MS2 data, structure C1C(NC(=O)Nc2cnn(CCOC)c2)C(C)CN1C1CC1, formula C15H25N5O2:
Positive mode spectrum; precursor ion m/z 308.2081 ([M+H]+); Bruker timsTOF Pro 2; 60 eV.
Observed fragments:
strong (>30%): 124.1128 [C8H14N+] 82.0655 [C5H8N+] 94.0658 [C6H8N+] 109.0896 [C7H11N+] 80.0498 [C5H6N+]
medium (5-30%): 108.0815 [C7H10N+] 84.0813 [C5H10N+] 79.0548 [C6H7+] 122.0969 [C8H12N+] 140.0822 [C6H10N3O+] 167.1190 [C9H15N2O+] 67.0416 [C4H5N+]
Collision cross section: 176.6
